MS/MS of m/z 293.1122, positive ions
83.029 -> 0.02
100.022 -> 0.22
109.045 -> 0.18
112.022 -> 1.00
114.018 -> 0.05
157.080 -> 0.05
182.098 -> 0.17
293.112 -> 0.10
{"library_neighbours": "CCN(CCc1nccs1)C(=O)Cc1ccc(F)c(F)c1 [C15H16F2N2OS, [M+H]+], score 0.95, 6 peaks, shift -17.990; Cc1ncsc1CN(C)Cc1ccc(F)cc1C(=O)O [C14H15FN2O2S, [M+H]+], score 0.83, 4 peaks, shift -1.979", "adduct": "[M+H]+", "neutral_mass": "292.1046", "candidate_formulas": "C15H17FN2OS (+1.2 ppm), C9H20Cl2F2N4 (+5.5 ppm), C7H16ClF3N6O (+7.9 ppm); 38 CHNOPSFCl formulas within 10 ppm", "formula": "C15H17FN2OS", "rdbe": "8", "smiles": "Fc1cccc(CC(=O)N(CC)CCc2nccs2)c1", "instrument": "Bruker timsTOF Pro 2", "collision_energy": "stepped 20/40/60 eV", "ccs": "163.0"}
